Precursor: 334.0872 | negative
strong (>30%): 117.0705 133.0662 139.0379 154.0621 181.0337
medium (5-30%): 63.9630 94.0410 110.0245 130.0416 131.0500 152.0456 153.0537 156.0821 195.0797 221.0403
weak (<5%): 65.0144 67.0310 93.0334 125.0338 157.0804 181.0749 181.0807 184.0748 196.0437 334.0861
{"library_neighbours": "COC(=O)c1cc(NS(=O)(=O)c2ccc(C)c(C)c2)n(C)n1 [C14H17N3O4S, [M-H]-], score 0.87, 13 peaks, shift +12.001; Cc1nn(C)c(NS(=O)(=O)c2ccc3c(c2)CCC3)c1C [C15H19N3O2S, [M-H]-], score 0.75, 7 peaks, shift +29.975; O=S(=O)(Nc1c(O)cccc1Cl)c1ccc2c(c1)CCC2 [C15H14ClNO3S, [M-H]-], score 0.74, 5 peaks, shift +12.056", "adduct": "[M-H]-", "candidate_formulas": "C15H17N3O4S (+1.5 ppm), C13H22NO5PS (-3.4 ppm), C14H20Cl2FN3O (-6.8 ppm), C9H22ClN3O6S (+8.0 ppm); 75 CHNOPSFCl formulas within 10 ppm", "formula": "C15H17N3O4S", "name": "methyl 5-(2,3-dihydro-1H-indene-5-sulfonamido)-1-methyl-1H-pyrazole-3-carboxylate", "smiles": "c1cc2c(cc1S(=O)(=O)Nc1cc(C(=O)OC)nn1C)CCC2", "instrument": "Bruker timsTOF Pro 2", "collision_energy": "60 eV", "ccs": "182.3"}
